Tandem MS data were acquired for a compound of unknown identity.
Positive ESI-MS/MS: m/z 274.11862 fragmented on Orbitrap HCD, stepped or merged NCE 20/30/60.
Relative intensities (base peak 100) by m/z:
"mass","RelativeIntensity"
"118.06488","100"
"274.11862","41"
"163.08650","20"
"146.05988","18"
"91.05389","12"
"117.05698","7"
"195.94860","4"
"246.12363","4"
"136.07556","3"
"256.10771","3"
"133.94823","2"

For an [M+H]+ ion, the uncharged species has mass 274.11862 - 1.0073 = 273.1113 Da.
12 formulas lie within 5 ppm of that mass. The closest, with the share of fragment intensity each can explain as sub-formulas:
C14H15N3O3 0.0 ppm, 96%
C9H16ClN7O +3.1 ppm, 82%
C8H16N7O2P +3.8 ppm, 92%
C11H16FN3O4 -4.2 ppm, 82%
Chosen: C14H15N3O3. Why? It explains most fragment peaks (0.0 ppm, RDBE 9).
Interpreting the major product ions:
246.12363 C13H16N3O2+, loss of carbon monoxide (CO)
163.08650 C9H11N2O+, loss of C5H5NO2
146.05988 C9H8NO+, loss of C5H8N2O2
136.07556 C8H10NO+, loss of C6H6N2O2
118.06488 C8H8N+, loss of C6H8N2O3
117.05698 C8H7N+, loss of C6H9N2O3
91.05389 C7H7+, loss of C7H9N3O3
Proposed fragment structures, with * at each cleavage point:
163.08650 *NC(=O)C1CCc2cccnc21
146.05988 *C(=O)C1CCc2cccnc21
118.06488 *C1CCc2cccnc21
117.05698 *C1CCc2cccnc21
We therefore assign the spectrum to O=C1CCC(NC(=O)C2CCc3cccnc32)C(=O)N1, a compound of formula C14H15N3O3.
